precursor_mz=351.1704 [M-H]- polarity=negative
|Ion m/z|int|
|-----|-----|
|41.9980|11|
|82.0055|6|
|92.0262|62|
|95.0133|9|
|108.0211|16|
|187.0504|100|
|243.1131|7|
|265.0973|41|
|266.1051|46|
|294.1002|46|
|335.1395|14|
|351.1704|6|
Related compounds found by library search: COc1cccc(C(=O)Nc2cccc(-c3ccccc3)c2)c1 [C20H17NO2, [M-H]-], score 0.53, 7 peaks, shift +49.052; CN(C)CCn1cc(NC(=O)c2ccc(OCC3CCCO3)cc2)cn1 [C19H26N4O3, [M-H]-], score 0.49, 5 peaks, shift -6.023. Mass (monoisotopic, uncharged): 352.1787. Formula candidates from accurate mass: C16H24F4N2O2 (+0.8 ppm), C18H28ClF3O (-1.1 ppm), C11H22F2N8O3 (-1.8 ppm), C21H24N2O3 (-2.9 ppm), C13H26ClFN6O2 (-3.7 ppm); 23 CHNOPSFCl formulas within 5 ppm. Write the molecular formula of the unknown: C21H24N2O3. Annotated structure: COc1cccc(C(=O)Nc2ccc3c(c2)CCC(=O)N3CC(C)C)c1. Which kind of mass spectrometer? Orbitrap ID-X. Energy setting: NCE 60%.
